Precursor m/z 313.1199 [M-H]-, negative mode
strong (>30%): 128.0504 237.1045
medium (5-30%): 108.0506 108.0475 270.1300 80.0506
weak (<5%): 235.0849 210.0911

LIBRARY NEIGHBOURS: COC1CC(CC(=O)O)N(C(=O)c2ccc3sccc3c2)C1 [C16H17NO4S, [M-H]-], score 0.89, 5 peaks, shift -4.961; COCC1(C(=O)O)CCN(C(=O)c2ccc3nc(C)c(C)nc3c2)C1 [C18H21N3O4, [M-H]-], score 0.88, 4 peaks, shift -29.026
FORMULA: C17H18N2O4
SMILES: COCC1(C(=O)O)CCN(C(=O)c2ccc3cccnc3c2)C1
INSTRUMENT: Bruker timsTOF Pro 2
COLLISION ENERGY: 40 eV
CCS: 179.7
